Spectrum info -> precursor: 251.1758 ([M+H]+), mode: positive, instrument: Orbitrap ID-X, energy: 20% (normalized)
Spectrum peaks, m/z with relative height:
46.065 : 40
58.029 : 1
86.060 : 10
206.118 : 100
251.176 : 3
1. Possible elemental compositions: C7H22N8S (-1.2 ppm), C14H22N2O2 (+1.6 ppm), C11H23FN2O3 (-3.0 ppm)
2. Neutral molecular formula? C14H22N2O2
3. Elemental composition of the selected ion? C14H23N2O2+
4. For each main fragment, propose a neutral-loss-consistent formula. 206.118 C12H16NO2+, 86.060 C4H8NO+, 46.065 C2H8N+
5. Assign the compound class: Benzene and substituted derivatives / Phenoxy compounds
6. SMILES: c1c(OC(=O)N(C)CC)cccc1C(C)N(C)C
7. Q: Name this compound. rivastigmine
